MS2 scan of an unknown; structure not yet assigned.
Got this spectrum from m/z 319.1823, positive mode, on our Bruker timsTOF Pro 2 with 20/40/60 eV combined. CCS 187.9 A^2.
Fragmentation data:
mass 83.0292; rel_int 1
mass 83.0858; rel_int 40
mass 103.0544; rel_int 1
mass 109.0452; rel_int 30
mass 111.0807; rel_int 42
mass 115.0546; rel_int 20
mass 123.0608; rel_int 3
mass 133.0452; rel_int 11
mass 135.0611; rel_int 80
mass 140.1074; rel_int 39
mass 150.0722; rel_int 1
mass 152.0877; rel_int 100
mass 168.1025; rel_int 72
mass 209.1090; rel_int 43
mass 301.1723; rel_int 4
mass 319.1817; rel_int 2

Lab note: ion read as [M+H]+, so M = 319.1823 - 1.0073 = 318.1750 Da.
Candidates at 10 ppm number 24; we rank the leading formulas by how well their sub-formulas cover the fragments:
C18H23FN2O2 +2.1 ppm, 100%
C11H20F2N8O +6.9 ppm, 78%
C8H21F3N8O2 +3.4 ppm, 69%
C15H24F2N2O3 -1.5 ppm, 67%
Fragment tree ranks C18H23FN2O2 first (+2.1 ppm, RDBE 8).
Sub-formulas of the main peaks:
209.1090 C11H14FN2O+, loss of C7H10O
168.1025 C9H14NO2+, loss of C9H10FN
152.0877 C9H11FN+, loss of C9H13NO2
140.1074 C8H14NO+, loss of C10H10FNO
135.0611 C9H8F+, loss of C9H16N2O2
115.0546 C9H7+, loss of C9H17FN2O2
111.0807 C7H11O+, loss of C11H13FN2O
109.0452 C7H6F+, loss of C11H18N2O2; fluorobenzyl
83.0858 C6H11+, loss of C12H13FN2O2
The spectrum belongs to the C18H23FN2O2 compound O=C(CC1CCCC1)NCC(=O)NC1CC1c1ccc(F)cc1.
